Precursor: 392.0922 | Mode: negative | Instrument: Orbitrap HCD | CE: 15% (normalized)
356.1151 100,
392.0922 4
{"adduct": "[M+Cl]-", "formula": "C20H15N5O2", "fragments": "356.1151 C20H14N5O2-", "groups": "amide; benzene ring; pyridine", "smiles": "O=C(Nc1ccccc1)c1cccc(C(=O)Nc2ccc3nncn3c2)c1"}
